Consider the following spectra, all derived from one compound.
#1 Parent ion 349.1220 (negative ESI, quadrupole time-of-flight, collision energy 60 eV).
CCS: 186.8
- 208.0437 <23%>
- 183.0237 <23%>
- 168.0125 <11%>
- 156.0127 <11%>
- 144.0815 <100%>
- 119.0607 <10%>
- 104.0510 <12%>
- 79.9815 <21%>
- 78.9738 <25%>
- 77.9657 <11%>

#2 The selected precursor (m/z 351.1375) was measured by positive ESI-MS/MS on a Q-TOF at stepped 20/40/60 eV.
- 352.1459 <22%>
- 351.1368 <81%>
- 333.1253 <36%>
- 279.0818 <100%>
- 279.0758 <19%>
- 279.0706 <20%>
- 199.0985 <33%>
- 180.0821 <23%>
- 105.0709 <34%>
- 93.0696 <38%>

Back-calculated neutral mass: 350.1293 from 349.1220 as [M-H]-, 350.1302 from 351.1375 as [M+H]+.
What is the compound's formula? C17H22N2O4S. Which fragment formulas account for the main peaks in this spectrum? from the [M-H]- precursor, 208.0437 C10H10NO2S-; 144.0815 C10H10N-; 104.0510 C7H6N-; 79.9815 H2NO2S-; 78.9738 HNO2S-. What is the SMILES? NS(=O)(=O)c1ccc(N2CCCC3(CC=CCC3)C2)c(C(=O)O)c1.
